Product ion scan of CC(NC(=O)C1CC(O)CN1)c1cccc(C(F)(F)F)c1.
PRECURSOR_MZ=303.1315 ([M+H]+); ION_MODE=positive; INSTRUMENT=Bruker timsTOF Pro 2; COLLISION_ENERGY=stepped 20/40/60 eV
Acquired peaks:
mz,intensity,formula
68.0504,8,C4H6N+
86.0605,100,C4H8NO+
131.0823,12,C5H11N2O2+
133.0458,28,
153.0518,16,
173.0583,20,C9H8F3+
303.1317,52,C14H18F3N2O2+
